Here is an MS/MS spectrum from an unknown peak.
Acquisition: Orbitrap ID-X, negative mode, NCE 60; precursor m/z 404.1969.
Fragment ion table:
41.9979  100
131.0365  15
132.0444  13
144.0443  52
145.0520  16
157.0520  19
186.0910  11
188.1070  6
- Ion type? [M-H]-
- Predicted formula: C24H27N3O3
- Structural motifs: amide, lactam, methoxy, benzene ring, indole
- Candidate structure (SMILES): COc1ccc2[nH]cc(CCNC(=O)C(C(C)C)N3Cc4ccccc4C3=O)c2c1
- Title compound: EiM08-27874
